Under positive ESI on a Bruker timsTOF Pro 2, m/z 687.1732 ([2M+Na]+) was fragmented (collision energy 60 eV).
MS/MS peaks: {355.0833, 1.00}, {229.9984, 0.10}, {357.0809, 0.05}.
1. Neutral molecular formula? C17H17ClN2O3
